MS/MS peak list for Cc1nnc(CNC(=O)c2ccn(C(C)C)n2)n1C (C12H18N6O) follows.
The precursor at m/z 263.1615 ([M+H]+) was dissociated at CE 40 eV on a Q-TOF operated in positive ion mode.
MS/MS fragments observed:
peaks = [(95.024, 100, "C4H3N2O+"), (98.071, 6, "C4H8N3+"), (110.072, 28, "C5H8N3+"), (137.072, 38, "C7H9N2O+")]
CCS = 166.9
